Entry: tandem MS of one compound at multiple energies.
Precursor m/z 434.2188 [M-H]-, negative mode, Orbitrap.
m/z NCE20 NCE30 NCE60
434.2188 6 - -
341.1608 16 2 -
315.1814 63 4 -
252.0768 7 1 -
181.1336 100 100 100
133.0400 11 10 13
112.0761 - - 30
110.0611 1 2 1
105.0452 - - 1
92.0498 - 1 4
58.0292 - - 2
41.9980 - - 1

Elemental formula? C24H29N5O3. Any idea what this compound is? N3-(CYCLOPROPYLMETHYL)-N1-{4-[(PHENYLCARBAMOYL)AMINO]PHENYL}PIPERIDINE-1,3-DICARBOXAMIDE. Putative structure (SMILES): O=C(Nc1ccccc1)Nc1ccc(NC(=O)N2CCCC(C(=O)NCC3CC3)C2)cc1.
